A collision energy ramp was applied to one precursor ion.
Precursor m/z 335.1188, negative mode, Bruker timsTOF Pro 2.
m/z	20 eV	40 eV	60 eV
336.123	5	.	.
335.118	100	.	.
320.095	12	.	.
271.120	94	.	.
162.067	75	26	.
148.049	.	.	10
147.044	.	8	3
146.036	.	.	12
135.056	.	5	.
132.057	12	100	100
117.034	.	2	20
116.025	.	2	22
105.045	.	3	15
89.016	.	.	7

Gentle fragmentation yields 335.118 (C15H19N4O3S-) as the main ion, while stronger fragmentation makes 132.057 (C7H6N3-) the main ion.
{"adduct": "[M-H]-", "fragments": "320.095 C14H16N4O3S-; 271.120 C14H15N4O2-; 162.067 C8H8N3O-; 146.036 C7H4N3O-; 132.057 C7H6N3-; 116.025 C6H2N3-", "formula": "C15H20N4O3S", "smiles": "c12cnn(C)c1ncc(C(=O)NCC1(S(C)=O)CCC1)c2OC"}
